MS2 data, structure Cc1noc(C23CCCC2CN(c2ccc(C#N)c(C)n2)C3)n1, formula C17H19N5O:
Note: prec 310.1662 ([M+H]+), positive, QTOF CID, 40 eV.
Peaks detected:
77.039,21%
79.055,14%
81.070,46%
85.040,9%
91.055,22%
93.071,39%
109.066,8%
117.046,24%
123.056,6%
134.072,33%
146.072,97%
160.088,13%
165.103,10%
172.088,6%
184.088,11%
196.088,8%
198.104,7%
224.119,12%
226.135,100%
310.167,11%
CCS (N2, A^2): 176.5
